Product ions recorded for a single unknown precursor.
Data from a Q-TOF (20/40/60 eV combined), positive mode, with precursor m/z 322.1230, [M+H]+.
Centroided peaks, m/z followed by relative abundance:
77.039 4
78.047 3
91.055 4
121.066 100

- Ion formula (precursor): C15H20N3O3S+
- Fingerprint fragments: 121.066 = methoxybenzyl; 91.055 = benzyl/tropylium; 77.039 = phenyl
- Molecular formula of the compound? C15H19N3O3S
- From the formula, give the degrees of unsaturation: 8
- Deduced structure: COc1ccc(CNS(=O)(=O)c2cn3c(n2)CCCC3)cc1
